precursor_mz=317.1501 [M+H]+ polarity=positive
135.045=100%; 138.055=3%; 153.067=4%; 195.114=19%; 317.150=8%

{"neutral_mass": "316.1423", "candidate_formulas": "C8H22FN6O4P (+1.3 ppm), C17H20N2O4 (+1.6 ppm), C18H16N6 (-2.6 ppm), C15H19F3N2O2 (+9.4 ppm); 46 CHNOPSFCl formulas within 10 ppm", "formula": "C17H20N2O4", "smiles": "CCN(Cc1cccc2c1OCO2)C(=O)c1cc(C(C)C)no1", "instrument": "Bruker timsTOF Pro 2", "collision_energy": "20 eV", "ccs": "174.3"}
